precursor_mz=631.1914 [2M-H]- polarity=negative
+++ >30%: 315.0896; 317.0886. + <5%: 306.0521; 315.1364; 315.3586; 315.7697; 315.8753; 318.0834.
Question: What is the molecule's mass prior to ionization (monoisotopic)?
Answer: 316.0990
Question: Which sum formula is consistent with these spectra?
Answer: C14H18ClFN2O3
Question: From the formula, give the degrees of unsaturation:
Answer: 6
Question: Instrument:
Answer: Bruker timsTOF Pro 2
Question: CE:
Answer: 20/40/60 eV combined
Question: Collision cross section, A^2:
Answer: 248.8
